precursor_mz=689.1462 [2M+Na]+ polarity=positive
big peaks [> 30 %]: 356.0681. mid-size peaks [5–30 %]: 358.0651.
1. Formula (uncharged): C15H15N3O4S
2. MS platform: Bruker timsTOF Pro 2
3. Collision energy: 20 eV
4. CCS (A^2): 253.7
